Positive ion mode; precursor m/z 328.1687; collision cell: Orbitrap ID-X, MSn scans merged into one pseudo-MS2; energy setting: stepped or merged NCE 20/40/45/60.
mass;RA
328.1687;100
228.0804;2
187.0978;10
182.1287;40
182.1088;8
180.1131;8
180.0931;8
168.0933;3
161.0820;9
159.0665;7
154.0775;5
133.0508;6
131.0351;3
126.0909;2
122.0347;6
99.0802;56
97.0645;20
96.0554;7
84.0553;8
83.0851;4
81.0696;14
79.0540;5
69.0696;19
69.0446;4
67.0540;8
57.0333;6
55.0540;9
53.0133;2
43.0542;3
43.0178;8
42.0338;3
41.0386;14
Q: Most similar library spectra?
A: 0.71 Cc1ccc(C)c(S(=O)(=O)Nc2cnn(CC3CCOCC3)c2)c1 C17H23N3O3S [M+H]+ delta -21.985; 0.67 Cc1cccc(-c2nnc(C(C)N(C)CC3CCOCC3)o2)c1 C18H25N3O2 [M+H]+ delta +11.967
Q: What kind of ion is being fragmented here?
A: [M+H]+
Q: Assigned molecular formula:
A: C15H25N3O3S
Q: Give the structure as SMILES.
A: O=S(=O)(Nc1cnn(CC2CCOCC2)c1)C1CCCCC1
